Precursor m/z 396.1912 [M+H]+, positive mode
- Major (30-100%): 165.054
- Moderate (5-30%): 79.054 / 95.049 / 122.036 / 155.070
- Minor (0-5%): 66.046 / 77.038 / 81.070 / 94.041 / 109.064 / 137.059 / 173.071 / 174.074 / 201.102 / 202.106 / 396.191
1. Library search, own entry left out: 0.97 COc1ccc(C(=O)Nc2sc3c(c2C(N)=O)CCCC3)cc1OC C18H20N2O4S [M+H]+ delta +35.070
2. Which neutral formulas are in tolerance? C14H29N5O6S (+0.2 ppm), C22H25N3O4 (-1.5 ppm), C15H31ClN5O3P (-3.5 ppm), C12H26ClF4N7O (+4.0 ppm), C19H26FN3O5 (-4.4 ppm); 41 CHNOPSFCl formulas within 5 ppm
3. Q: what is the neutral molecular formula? C22H25N3O4
4. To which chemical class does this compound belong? Piperazines
5. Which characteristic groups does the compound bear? amide, lactam, methoxy, aniline nitrogen, benzene ring, piperazine
6. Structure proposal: COc1ccc(C(=O)N2CCN(c3ccc4c(c3)CCC(=O)N4)CC2)cc1OC
7. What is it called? vesnarinone
8. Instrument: Orbitrap ID-X
9. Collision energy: merged NCE 20/30/60
